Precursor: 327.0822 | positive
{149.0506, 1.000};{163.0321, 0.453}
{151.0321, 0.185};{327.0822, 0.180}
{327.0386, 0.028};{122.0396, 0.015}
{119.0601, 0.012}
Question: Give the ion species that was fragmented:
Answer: [M+H]+
Question: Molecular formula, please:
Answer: C15H11FN6S
Question: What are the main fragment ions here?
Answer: 163.0321 C8H7N2S+, 151.0321 C7H7N2S+
Question: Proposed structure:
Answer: S(Cc1nnnn1-c1ccc(F)cc1)c1nc2ccccc2[nH]1
Question: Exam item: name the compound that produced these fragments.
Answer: 1H-benzimidazol-2-yl [1-(4-fluorophenyl)-1H-tetraazol-5-yl]methyl sulfide
Question: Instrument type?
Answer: Orbitrap ID-X
Question: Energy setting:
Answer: NCE 15%
